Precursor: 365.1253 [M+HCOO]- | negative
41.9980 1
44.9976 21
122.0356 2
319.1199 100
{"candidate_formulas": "C12H23F3O4S (+0.6 ppm), C18H16N4O2 (-0.7 ppm), C9H18FN8O2P (-1.1 ppm), C8H22FN4O6P (+3.1 ppm), C14H25Cl2F3 (-4.5 ppm); 27 CHNOPSFCl formulas within 5 ppm", "formula": "C18H16N4O2", "fragments": "319.1199 C18H15N4O2-", "neutral_losses": "CH2O2 (formic acid from the adduct) to 319.1199", "smiles": "O=C(NCCNC(=O)c1cnccn1)c1ccc2ccccc2c1", "name": "N-[2-(2-naphthoylamino)ethyl]-2-pyrazinecarboxamide", "instrument": "Orbitrap ID-X", "collision_energy": "NCE 20"}
